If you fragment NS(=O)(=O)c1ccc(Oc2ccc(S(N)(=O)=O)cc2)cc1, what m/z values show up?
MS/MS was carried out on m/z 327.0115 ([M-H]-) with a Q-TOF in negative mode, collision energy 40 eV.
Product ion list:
strong (>30%): 77.966 [NO2S-] 79.982 [H2NO2S-] 107.038 156.012 [C6H6NO2S-] 172.008 [C6H6NO3S-] 172.077 183.070 247.031 [C12H9NO3S-] 327.014 [C12H11N2O5S2-]
medium (5-30%): 78.974 [HNO2S-] 236.039 246.023 [C12H8NO3S-]
